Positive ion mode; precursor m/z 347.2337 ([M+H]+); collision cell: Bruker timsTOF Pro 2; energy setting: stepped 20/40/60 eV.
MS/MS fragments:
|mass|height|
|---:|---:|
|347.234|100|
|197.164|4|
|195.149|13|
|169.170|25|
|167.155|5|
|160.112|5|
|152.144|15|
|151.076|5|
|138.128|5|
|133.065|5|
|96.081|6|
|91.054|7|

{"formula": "C20H30N2O3", "smiles": "COc1cccc(CC(O)C(=O)N2CCC(C3CCN(C)CC3)C2)c1"}
